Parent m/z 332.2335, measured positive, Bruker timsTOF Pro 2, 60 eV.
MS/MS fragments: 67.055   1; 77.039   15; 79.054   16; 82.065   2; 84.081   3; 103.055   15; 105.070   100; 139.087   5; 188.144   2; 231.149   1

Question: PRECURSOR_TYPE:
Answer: [M+H]+
Question: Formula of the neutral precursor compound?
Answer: C19H29N3O2
Question: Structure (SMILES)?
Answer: O=C(NCC1CCN(CCc2ccccc2)C1)NCC1(O)CCC1
